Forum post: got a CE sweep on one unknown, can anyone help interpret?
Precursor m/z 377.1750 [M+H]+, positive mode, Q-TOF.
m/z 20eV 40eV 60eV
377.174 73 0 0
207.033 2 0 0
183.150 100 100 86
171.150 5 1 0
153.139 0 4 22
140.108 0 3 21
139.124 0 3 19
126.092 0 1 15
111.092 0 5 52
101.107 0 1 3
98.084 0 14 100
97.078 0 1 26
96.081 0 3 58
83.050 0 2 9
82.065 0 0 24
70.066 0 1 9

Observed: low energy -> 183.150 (C10H19N2O+) base peak; high energy -> 98.084 (C5H10N2+) base peak.
Formula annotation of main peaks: 183.150 C10H19N2O+, 153.139 C9H17N2+, 140.108 C8H14NO+, 139.124 C8H15N2+, 126.092 C7H12NO+, 111.092 C6H11N2+, 98.084 C5H10N2+, 97.078 C5H9N2+. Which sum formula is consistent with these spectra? C19H25ClN4O2. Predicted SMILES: Clc1cccc(-c2noc(CCN3CCN(C4CCOCC4)CC3)n2)c1. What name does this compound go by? 1-{2-[3-(3-chlorophenyl)-1,2,4-oxadiazol-5-yl]ethyl}-4-(oxan-4-yl)piperazine.
